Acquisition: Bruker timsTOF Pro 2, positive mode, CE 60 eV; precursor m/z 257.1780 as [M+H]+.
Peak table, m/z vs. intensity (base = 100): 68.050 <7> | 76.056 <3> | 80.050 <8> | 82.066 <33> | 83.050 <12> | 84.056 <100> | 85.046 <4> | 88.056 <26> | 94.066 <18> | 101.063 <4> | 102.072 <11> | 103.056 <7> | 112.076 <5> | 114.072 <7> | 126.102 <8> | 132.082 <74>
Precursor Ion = C12H22FN4O+
Fragments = 132.082 C6H11FNO+; 126.102 C6H12N3+; 102.072 C5H9FN+; 94.066 C6H8N+; 88.056 C4H7FN+; 84.056 C3H6N3+; 83.050 C5H7O+; 82.066 C5H8N+
Formula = C12H21FN4O
Rdbe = 4
Groups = alcohol, tertiary amine, pyrrolidine
Smiles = CCCn1c(C)nnc1CN1CC(F)CC1CO
